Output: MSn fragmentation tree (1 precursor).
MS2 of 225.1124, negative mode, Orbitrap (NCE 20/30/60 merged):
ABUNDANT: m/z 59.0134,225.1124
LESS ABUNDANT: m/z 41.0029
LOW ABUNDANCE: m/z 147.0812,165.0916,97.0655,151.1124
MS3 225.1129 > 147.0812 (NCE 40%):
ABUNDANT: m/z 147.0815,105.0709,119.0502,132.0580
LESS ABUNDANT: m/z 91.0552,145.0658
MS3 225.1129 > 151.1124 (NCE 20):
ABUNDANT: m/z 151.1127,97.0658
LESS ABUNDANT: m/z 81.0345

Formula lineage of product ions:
C12H17O4- -(C2H6O3)-> C10H11O-
C12H17O4- -(C2H2O3)-> C10H15O-
Adduct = [M-H]-
Formula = C12H18O4
Np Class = Fatty acids; Octadecanoids
Smiles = O=C(O)CC1CCC(=O)C1CC=CCCO
Name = 12-hydroxyjasmonic acid
